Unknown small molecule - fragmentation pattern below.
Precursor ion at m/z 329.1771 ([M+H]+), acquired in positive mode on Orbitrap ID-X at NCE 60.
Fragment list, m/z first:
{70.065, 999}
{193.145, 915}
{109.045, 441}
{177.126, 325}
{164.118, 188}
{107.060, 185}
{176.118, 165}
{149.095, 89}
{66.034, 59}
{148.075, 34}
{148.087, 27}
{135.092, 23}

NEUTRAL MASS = 328.1699
FRAGMENTS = 193.145 C10H17N4+; 177.126 C10H15N3+; 176.118 C10H14N3+; 164.118 C9H14N3+; 149.095 C8H11N3+; 109.045 C7H6F+; 107.060 C6H7N2+; 70.065 C4H8N+
FORMULA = C18H21FN4O
SMILES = Cc1cc(N2CCCC2)nc(CNC(=O)Cc2ccc(F)cc2)n1
